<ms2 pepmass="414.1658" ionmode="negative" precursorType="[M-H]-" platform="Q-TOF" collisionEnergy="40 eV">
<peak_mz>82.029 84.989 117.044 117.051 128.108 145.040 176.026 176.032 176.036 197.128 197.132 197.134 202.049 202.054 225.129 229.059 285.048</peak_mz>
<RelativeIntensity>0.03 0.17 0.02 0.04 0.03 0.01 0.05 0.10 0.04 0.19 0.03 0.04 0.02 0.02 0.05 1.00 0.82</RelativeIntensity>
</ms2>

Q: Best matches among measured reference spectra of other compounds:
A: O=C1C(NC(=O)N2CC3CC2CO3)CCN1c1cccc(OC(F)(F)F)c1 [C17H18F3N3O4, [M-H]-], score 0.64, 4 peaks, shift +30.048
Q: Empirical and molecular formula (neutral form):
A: C19H24F3N3O4
Q: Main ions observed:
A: 229.059 C10H8F3N2O-; 176.032 C10H4F2N-; 84.989 CF3O-
Q: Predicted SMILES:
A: CCC1CN(C(=O)NC2CCN(c3cccc(OC(F)(F)F)c3)C2=O)CC(C)O1
Q: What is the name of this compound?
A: 2-ethyl-6-methyl-N-{2-oxo-1-[3-(trifluoromethoxy)phenyl]pyrrolidin-3-yl}morpholine-4-carboxamide
